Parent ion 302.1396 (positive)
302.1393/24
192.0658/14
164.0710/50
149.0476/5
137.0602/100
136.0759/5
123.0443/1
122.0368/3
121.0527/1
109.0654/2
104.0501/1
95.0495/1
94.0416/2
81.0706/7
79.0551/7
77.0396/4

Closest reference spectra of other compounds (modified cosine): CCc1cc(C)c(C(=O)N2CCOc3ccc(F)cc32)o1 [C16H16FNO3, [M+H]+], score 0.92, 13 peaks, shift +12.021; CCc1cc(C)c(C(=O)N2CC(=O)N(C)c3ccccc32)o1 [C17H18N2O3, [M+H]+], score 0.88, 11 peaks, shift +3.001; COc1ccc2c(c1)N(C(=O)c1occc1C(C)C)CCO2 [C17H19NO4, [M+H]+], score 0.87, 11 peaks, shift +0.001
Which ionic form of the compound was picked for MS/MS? [M+H]+
Determine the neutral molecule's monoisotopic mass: 301.1314
Formulas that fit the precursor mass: C10H25ClN3O3P (+0.4 ppm), C14H20FNO5 (-0.8 ppm), C17H19NO4 (+3.0 ppm), C7H21Cl2N9 (+8.7 ppm); 30 CHNOPSFCl formulas within 10 ppm
Determine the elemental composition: C17H19NO4
Determine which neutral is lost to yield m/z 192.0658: C7H10O
Identify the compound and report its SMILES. CCc1oc(C(=O)N2CCOc3ccc(OC)cc32)cc1C
Identified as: 4-(5-ethyl-4-methylfuran-2-carbonyl)-6-methoxy-3,4-dihydro-2H-1,4-benzoxazine
Which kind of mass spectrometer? Bruker timsTOF Pro 2
Collision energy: 20/40/60 eV combined
Collision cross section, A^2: 170.6
